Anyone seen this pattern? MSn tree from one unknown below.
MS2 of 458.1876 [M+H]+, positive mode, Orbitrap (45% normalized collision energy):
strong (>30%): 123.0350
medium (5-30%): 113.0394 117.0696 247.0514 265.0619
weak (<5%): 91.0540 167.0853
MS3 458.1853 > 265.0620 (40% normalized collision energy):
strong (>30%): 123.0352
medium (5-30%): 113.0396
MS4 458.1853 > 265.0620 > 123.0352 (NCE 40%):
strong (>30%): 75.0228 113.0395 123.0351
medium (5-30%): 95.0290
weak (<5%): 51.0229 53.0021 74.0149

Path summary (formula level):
C27H25FN3O3+ -(C12H16FN)-> C15H9N2O3+
- Which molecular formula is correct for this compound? C27H24FN3O3
- Putative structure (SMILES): c1cccc(C(CCNC(=O)c2nn(-c3ccc(F)cc3)c(=O)cc2OC)c2ccccc2)c1
